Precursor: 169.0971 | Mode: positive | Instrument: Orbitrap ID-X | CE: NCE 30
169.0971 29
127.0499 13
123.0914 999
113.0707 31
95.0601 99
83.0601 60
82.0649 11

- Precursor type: [M+H]+
- Predicted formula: C8H12N2O2
- Which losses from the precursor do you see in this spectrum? CH2O2 (formic acid (or H2O + CO)) to 123.0914
- Enter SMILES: CCC(C(=O)O)n1ccc(C)n1
